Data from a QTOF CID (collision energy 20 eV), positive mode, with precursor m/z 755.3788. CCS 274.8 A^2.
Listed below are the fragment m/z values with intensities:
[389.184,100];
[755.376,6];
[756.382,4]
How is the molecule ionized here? [2M+Na]+
Theoretical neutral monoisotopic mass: 366.1943
What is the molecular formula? C22H26N2O3
Can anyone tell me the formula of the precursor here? C44H52N4NaO6+
Compute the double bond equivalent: 11
